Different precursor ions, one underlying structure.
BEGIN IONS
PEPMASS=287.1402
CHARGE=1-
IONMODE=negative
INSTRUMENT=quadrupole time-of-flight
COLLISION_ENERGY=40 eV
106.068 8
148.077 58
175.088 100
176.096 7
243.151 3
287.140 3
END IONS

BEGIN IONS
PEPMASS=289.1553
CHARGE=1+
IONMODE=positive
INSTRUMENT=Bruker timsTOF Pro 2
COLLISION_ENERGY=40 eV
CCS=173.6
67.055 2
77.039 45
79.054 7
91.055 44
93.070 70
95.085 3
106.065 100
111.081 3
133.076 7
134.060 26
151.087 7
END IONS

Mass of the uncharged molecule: 288.1475 from 287.1402 as [M-H]-, 288.1480 from 289.1553 as [M+H]+.
{"formula": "C16H20N2O3", "fragments": "from the [M-H]- precursor, 243.151 C15H19N2O-; 176.096 C10H12N2O-; 175.088 C10H11N2O-; 148.077 C9H10NO-; 106.068 C7H8N-", "smiles": "Cc1cnc(C(=O)NC2CC3CC(C(=O)O)CC32)cc1C"}
